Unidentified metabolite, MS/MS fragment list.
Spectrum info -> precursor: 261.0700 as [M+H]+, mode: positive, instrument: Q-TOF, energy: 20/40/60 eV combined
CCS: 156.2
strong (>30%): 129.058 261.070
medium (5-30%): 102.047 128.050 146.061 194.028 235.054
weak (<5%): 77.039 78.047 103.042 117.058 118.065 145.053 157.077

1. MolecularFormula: C13H12N2O2S
2. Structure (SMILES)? C#CCN(C)S(=O)(=O)c1cccc2cnccc12
